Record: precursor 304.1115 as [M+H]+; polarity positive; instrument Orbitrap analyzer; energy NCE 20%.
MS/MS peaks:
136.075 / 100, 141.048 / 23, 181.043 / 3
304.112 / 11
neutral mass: 303.1041
candidate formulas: C15H17N3O2S (+0.2 ppm), C13H11F2N7 (-0.6 ppm), C11H20ClF2NO4 (-2.2 ppm), C9H23Cl2N5S (-3.0 ppm), C10H17F4N3OS (+4.5 ppm); 21 CHNOPSFCl formulas within 5 ppm
formula: C15H17N3O2S
fragments: 141.048 C6H9N2S+, 136.075 C8H10NO+
smiles: COc1ccccc1NCC(=O)NN=Cc1sccc1C
name: 2-(2-methoxyanilino)-N'-[(3-methylthien-2-yl)methylene]acetohydrazide
